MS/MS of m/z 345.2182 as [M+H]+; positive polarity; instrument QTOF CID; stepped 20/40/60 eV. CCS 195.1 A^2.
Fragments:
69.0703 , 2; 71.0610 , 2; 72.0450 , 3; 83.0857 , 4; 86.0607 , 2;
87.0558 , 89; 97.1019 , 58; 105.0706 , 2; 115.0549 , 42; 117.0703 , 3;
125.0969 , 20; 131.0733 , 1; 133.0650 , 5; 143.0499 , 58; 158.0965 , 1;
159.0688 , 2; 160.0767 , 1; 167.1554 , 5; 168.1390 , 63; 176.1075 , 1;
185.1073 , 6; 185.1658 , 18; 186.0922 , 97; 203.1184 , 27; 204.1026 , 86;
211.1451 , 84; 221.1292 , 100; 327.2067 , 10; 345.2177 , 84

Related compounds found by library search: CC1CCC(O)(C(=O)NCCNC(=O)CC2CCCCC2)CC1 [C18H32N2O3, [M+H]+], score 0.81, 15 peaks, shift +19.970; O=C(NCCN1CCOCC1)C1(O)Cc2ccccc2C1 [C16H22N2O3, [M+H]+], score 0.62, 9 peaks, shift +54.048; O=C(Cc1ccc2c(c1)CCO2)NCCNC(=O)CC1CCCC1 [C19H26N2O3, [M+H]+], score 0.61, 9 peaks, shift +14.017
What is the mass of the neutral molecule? 344.2100
Molecular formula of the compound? C20H28N2O3
Which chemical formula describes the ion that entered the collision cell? C20H29N2O3+
Identify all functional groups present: amide, alcohol, benzene ring
Name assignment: 2-cyclohexyl-N-{2-[(2-hydroxy-2,3-dihydro-1H-inden-2-yl)formamido]ethyl}acetamide
Tentative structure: O=C(CC1CCCCC1)NCCNC(=O)C1(O)Cc2ccccc2C1
